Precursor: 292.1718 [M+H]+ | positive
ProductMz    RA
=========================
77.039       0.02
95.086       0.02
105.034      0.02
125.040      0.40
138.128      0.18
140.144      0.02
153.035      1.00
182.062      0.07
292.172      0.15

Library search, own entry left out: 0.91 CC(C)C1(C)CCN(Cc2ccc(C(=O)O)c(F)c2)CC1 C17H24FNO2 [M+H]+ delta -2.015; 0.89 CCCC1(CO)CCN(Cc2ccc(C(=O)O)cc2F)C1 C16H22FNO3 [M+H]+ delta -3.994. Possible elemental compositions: C17H22FNO2 (+3.7 ppm), C17H25NOS (-4.0 ppm), C20H21NO (+7.6 ppm), C12H25N3O3S (+9.8 ppm); 13 CHNOPSFCl formulas within 10 ppm. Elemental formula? C17H22FNO2. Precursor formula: C17H23FNO2+. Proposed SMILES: O=C(O)c1ccc(CN2CCC3(CCCCC3)C2)cc1F. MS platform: Bruker timsTOF Pro 2. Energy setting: 40 eV. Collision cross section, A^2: 174.6.
